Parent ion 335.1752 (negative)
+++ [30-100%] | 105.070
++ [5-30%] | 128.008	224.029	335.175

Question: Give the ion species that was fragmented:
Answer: [M-H]-
Question: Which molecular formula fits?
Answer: C21H24N2O2
Question: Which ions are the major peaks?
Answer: 105.070 C8H9-
Question: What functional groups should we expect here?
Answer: amide; lactam; benzene ring
Question: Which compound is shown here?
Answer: N-[4-methyl-3-(2-oxopiperidin-1-yl)phenyl]-2-(3-methylphenyl)acetamide
Question: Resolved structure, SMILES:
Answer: Cc1cccc(CC(=O)Nc2ccc(C)c(N3CCCCC3=O)c2)c1
Question: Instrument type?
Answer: Orbitrap ID-X
Question: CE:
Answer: NCE 30%
